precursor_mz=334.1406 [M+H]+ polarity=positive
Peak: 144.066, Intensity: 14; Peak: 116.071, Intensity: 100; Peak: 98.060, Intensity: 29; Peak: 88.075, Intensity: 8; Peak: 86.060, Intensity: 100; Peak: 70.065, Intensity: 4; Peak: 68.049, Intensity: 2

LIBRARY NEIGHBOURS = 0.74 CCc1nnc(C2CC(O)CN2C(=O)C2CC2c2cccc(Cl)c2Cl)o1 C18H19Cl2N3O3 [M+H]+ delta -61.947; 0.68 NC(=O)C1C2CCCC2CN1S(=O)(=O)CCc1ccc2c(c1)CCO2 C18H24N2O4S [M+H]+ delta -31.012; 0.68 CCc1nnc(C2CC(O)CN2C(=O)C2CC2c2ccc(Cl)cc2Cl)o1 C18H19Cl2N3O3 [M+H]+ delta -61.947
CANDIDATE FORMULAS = C13H20FN3O6 (-0.9 ppm), C16H19N3O5 (+2.6 ppm), C15H20N5O2P (-6.4 ppm), C8H22Cl2FN9 (-7.8 ppm); 53 CHNOPSFCl formulas within 10 ppm
FORMULA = C16H19N3O5
SMILES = n1oc(CN2CCOCC2C(=O)O)nc1-c1ccc(C)c(OC)c1
INSTRUMENT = Bruker timsTOF Pro 2
COLLISION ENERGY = 60 eV
CCS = 181.9
